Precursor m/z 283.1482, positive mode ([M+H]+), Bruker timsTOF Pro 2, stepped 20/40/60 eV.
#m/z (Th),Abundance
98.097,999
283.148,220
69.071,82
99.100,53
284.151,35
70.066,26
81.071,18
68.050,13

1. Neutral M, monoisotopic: 282.1402
2. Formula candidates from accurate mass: C7H22N8S2 (+0.1 ppm), C14H22N2O2S (+2.6 ppm), C11H26N2O2S2 (-9.4 ppm); 21 CHNOPSFCl formulas within 10 ppm
3. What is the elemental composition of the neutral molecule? C14H22N2O2S
4. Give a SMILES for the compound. CCc1ccccc1S(=O)(=O)NC1CCNCC1C
